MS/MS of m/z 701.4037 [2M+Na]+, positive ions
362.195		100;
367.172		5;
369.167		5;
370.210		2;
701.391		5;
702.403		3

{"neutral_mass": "339.2059", "formula": "C19H25N5O", "fragments": "362.195 C19H25N5NaO+", "instrument": "Bruker timsTOF Pro 2", "collision_energy": "stepped 20/40/60 eV", "ccs": "270.0"}
